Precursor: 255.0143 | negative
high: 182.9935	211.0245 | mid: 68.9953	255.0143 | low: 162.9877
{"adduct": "[M-H]-", "candidate_formulas": "C8H10F2O5S (-0.5 ppm), C10H8O8 (-1.3 ppm), C7H8F3N2O3P (-3.5 ppm), C8H8ClF3N2O2 (-4.2 ppm); 17 CHNOPSFCl formulas within 5 ppm", "formula": "C8H8ClF3N2O2", "precursor_ion": "C8H7ClF3N2O2-", "fragments": "211.0245 C7H7ClF3N2-; 182.9935 C5H3ClF3N2-; 68.9953 CF3-", "neutral_losses": "CO2 (carbon dioxide) to 211.0245", "smiles": "Cc1c(Cl)c(C(F)(F)F)nn1C(C)C(=O)O", "instrument": "Orbitrap ID-X", "collision_energy": "merged NCE 15/20/30/60"}
